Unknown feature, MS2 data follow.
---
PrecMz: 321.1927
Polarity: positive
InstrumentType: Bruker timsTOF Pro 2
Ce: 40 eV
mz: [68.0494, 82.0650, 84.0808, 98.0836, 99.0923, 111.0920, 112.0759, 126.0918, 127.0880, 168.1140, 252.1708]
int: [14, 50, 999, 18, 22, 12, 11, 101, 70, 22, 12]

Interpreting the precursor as [M+H]+ gives M = 321.1927 - 1.0073, i.e. 320.1854 Da.
Considering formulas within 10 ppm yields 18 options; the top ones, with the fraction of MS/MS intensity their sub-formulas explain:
C9H24N10OS -0.3 ppm, 100%
C16H24N4O3 +1.8 ppm, 100%
C14H29N2O4P -3.3 ppm, 100%
Rather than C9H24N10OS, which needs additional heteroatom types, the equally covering C16H24N4O3 is selected (+1.8 ppm, RDBE 7).
Proposed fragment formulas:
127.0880 C6H11N2O+, loss of C10H14N2O2
126.0918 C7H12NO+, loss of C9H13N3O2
84.0808 C5H10N+, loss of C11H15N3O3
82.0650 C5H8N+, loss of C11H17N3O3
Annotation: CC(=O)N1CCC(C)(C(=O)N2CCN(Cc3ccon3)CC2)C1, C16H24N4O3
Chiral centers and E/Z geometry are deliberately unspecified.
